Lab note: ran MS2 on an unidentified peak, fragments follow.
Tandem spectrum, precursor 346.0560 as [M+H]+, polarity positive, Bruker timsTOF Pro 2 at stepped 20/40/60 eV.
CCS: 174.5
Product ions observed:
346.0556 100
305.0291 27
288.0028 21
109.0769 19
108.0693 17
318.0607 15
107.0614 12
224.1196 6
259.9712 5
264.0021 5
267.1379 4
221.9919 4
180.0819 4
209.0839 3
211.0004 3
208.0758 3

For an [M+H]+ ion, the uncharged species has mass 346.0560 - 1.0073 = 345.0487 Da.
Allowing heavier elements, C16H16BrN3O fits at +3.0 ppm (RDBE 10).
Main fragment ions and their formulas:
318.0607 C15H17BrN3+, loss of carbon monoxide (CO)
224.1196 C14H14N3+, loss of C2H3BrO
109.0769 C6H9N2+, loss of C10H8BrNO
108.0693 C6H8N2+, loss of C10H9BrNO
107.0614 C6H7N2+, loss of C10H10BrNO
Substructure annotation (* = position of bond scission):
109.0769 *c1cc(C)nc(C)n1
108.0693 *c1cc(C)nc(C)n1
107.0614 *c1cc(C)nc(C)n1
Candidate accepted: Cc1cc(C(=O)N2CCCc3cc(Br)ccc32)nc(C)n1, C16H16BrN3O.
